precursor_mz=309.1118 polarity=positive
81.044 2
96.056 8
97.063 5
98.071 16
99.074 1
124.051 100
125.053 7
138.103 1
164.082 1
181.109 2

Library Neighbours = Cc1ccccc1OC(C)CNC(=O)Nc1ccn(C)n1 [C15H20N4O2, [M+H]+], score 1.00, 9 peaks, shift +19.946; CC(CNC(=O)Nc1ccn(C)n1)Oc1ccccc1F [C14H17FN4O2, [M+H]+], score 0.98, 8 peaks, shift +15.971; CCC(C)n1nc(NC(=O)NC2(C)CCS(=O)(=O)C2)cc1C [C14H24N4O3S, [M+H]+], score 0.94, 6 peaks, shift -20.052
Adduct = [M+H]+
Candidate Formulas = C9H14F2N6O4 (+0.2 ppm), C19H16O4 (-1.1 ppm), C9H20ClF3N4S (-1.3 ppm), C14H17ClN4O2 (+1.7 ppm), C13H17N4O3P (+2.3 ppm); 53 CHNOPSFCl formulas within 10 ppm
Formula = C14H17ClN4O2
Smiles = CC(CNC(=O)Nc1ccn(C)n1)Oc1ccc(Cl)cc1
Name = 1-[2-(4-chlorophenoxy)propyl]-3-(1-methyl-1H-pyrazol-3-yl)urea
Instrument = Bruker timsTOF Pro 2
Collision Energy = 40 eV
Ccs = 172.6
